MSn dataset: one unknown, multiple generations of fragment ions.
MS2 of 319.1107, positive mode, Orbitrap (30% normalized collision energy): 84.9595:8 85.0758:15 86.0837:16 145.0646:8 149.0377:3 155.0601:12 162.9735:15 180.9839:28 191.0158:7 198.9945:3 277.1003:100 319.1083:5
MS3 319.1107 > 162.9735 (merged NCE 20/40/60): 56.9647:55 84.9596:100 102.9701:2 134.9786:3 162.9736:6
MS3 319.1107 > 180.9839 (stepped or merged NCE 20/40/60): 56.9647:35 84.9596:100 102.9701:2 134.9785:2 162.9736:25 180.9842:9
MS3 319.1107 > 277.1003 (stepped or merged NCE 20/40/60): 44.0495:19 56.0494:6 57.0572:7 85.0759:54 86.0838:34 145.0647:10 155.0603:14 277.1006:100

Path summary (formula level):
C16H19N2O3S+ -(C2H2O)-> C14H17N2O2S+
{"adduct": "[M+H]+", "formula": "C16H18N2O3S", "smiles": "CC(=O)N1CCN(S(=O)(=O)c2cccc3ccccc23)CC1"}
